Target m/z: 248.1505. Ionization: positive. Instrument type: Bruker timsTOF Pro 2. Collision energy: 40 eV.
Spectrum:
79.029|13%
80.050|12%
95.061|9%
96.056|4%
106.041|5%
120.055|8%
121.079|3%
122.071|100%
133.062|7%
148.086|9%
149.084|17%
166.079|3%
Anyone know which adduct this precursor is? [M+H]+. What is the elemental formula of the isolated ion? C12H18N5O+. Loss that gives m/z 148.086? C4H8N2O. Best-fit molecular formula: C12H17N5O. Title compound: N-cyclopropyl-4-(pyrimidin-2-yl)piperazine-1-carboxamide. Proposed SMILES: O=C(NC1CC1)N1CCN(c2ncccn2)CC1.
